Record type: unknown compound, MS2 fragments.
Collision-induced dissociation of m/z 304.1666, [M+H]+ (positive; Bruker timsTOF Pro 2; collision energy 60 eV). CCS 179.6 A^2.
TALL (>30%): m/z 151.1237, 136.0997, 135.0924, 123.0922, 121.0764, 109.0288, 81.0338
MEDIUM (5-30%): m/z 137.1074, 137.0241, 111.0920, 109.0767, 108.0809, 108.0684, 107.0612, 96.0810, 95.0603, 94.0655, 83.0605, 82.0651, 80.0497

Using [M+H]+, the arithmetic 304.1666 - 1.0073 gives 303.1593 Da for M.
The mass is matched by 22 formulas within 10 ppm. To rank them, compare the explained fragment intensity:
C16H21N3O3 +3.4 ppm, 100%
C11H22ClN7O +6.2 ppm, 100%
C10H22N7O2P +6.8 ppm, 100%
C13H22FN3O4 -0.4 ppm, 96%
Tied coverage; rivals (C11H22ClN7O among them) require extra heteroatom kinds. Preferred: C16H21N3O3, +3.4 ppm, RDBE 8.
Interpreting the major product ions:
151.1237 C9H15N2+, loss of C7H7NO3
136.0997 C8H12N2+, loss of C8H10NO3
135.0924 C8H11N2+, loss of C8H11NO3
123.0922 C7H11N2+, loss of C9H11NO3
121.0764 C7H9N2+, loss of C9H13NO3
Portions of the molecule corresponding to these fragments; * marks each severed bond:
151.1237 *Cc1c(CC)nn(C)c1CC
136.0997 *c1c(CC)nn(C)c1CC
135.0924 *c1c(CC)nn(C)c1CC
Structure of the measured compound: N-[(3,5-diethyl-1-methyl-1H-pyrazol-4-yl)methyl]-3,5-dihydroxybenzamide, C16H21N3O3, Oc1cc(O)cc(C(=O)NCc2c(CC)nn(C)c2CC)c1.
